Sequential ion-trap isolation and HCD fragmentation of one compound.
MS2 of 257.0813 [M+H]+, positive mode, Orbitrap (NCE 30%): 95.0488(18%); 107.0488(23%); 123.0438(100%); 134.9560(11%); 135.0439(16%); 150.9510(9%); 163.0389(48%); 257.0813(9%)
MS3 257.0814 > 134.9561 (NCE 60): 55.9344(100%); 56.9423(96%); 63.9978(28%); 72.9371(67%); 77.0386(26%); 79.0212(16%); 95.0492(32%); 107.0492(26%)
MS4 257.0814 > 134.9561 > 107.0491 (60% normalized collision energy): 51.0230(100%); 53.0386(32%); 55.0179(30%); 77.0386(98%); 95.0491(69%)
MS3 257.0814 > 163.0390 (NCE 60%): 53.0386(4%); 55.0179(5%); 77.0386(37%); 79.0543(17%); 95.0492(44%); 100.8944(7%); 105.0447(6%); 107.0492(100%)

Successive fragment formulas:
C15H13O4+ -(C6H6O)-> C9H7O3+
formula: C15H12O4
np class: Shikimates and Phenylpropanoids / Isoflavonoids
smiles: c1(O)ccc2c(c1)OCC(c1ccc(O)cc1)C2=O
name: s-dihydrodaidzein
reported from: Pericopsis mooniana, Glycyrrhiza uralensis
